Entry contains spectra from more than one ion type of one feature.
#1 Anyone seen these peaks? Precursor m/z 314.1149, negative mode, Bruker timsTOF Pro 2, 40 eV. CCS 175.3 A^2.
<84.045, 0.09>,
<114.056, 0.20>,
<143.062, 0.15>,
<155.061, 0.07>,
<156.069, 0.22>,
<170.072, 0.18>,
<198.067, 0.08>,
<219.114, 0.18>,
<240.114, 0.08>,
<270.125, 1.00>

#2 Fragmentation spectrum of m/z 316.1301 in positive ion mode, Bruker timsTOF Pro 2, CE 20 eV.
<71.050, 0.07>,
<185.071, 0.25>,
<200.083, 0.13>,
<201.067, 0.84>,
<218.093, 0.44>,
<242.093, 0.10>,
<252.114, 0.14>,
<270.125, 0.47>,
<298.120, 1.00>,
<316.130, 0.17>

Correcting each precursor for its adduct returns 315.1222 from 314.1149 as [M-H]-, 315.1228 from 316.1301 as [M+H]+.
FORMULA	C16H17N3O4
FRAGMENTS	from the [M-H]- precursor, 270.125 C15H16N3O2-, 170.072 C10H8N3-, 156.069 C10H8N2-, 143.062 C9H7N2-, 114.056 C5H8NO2-
SMILES	O=C(O)c1ccn(-c2cccc(CNC(=O)C3CCCO3)c2)n1
NAME	1-[3-({[(2S)-oxolan-2-yl]formamido}methyl)phenyl]-1H-pyrazole-3-carboxylic acid
